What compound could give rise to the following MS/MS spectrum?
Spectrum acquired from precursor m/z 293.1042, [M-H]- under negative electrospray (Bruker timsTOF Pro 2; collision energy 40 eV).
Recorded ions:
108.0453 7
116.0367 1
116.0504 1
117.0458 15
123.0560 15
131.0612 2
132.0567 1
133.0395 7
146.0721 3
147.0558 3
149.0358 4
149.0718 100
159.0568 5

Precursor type [M-H]-; M(neutral) = 293.1042 + 1.0073 = 294.1115 Da.
Searched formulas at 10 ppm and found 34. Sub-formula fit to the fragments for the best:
C16H14N4O2 -0.7 ppm, 99%
C11H15ClN8 +2.2 ppm, 99%
C13H15FN4O3 -4.6 ppm, 99%
C9H11FN10O +4.6 ppm, 98%
C14H19N2O3P -6.3 ppm, 97%
C11H15ClN8 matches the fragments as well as C16H14N4O2; still, the formula is C16H14N4O2 (-0.7 ppm, RDBE 12).
Product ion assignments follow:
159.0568 C9H7N2O-, loss of C7H6N2O
149.0718 C8H9N2O-, loss of C8H4N2O
149.0358 C7H5N2O2-, loss of C9H8N2
147.0558 C8H7N2O-, loss of C8H6N2O
133.0395 C7H5N2O-, loss of C9H8N2O
123.0560 C6H7N2O-, loss of C10H6N2O
117.0458 C7H5N2-, loss of C9H8N2O2
108.0453 C6H6NO-, loss of C10H7N3O
Output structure C1CN(C(=O)c2cccc3cn[nH]c23)c2ccc(C)nc2O1, formula C16H14N4O2.
